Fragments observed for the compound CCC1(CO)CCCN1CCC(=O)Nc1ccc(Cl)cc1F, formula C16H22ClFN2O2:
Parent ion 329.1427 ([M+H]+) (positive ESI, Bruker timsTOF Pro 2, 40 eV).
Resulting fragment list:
70.066: 0.04;
95.087: 0.07;
111.081: 0.08;
113.097: 0.06;
114.093: 0.03;
124.113: 0.34;
142.124: 1.00
